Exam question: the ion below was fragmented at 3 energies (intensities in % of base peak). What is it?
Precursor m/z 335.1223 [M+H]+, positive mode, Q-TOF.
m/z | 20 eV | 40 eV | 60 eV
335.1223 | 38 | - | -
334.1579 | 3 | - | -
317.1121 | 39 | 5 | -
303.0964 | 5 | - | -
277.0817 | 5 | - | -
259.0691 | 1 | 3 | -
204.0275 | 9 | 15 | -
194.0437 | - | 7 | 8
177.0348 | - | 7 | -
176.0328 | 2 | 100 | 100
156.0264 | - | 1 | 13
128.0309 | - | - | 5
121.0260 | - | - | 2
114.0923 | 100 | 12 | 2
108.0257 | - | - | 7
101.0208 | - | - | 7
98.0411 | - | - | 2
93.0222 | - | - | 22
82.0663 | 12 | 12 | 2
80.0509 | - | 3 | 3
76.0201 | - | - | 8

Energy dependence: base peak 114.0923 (C6H12NO+) at low CE -> 176.0328 (C7H5F3NO+) at high CE.
1. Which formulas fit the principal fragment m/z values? 317.1121 C14H16F3N2O3+, 204.0275 C8H5F3NO2+, 176.0328 C7H5F3NO+, 114.0923 C6H12NO+, 82.0663 C5H8N+
2. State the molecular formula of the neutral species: C14H17F3N2O4
3. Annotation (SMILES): C1(CO)CC(OC)CN1C(=O)c1ccc(OCC(F)(F)F)cn1
